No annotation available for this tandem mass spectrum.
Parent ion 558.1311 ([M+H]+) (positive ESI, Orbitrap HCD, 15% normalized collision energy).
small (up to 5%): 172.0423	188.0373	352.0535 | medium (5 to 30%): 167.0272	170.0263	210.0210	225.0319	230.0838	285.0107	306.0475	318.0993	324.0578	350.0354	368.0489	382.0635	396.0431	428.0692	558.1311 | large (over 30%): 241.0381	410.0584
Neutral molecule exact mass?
557.1250
Ion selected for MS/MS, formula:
C21H28N5O9S2+
Top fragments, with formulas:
428.0692 C15H18N5O6S2+, 410.0584 C15H16N5O5S2+, 396.0431 C14H14N5O5S2+, 382.0635 C14H16N5O4S2+, 170.0263 C7H8NO2S+
The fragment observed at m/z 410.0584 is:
C15H16N5O5S2+
The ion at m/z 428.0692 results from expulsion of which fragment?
C6H10O3
Formula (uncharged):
C21H27N5O9S2
rdbe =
11
Which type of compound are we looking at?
Organoheterocyclic compounds > Lactams > Beta lactams
What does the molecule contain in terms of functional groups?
ester; amide; lactam; methoxy; thioether; thiazole
Write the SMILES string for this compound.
c1(N)nc(C(=NOC)C(=O)NC2C(=O)N3C(C(=O)OC(C)OC(=O)OC(C)C)=C(COC)CSC23)cs1
What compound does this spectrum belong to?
cefpodoxime proxetil
